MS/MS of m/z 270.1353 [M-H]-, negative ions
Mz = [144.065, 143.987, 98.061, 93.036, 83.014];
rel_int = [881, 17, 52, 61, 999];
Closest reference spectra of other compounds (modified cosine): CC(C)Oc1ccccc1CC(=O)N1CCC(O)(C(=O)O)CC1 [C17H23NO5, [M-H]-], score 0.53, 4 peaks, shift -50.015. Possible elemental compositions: C13H21NO5 (+2.2 ppm), C14H17N5O (-2.7 ppm), C8H22ClN5O3 (+5.4 ppm), C7H22N5O4P (+6.0 ppm); 13 CHNOPSFCl formulas within 10 ppm. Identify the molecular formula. C13H21NO5. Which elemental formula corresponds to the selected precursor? C13H20NO5-. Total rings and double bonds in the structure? 4. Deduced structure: COC1(CC(=O)N2CCOCC2CC(=O)O)CCC1. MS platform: Bruker timsTOF Pro 2. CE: 60 eV. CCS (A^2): 165.2.
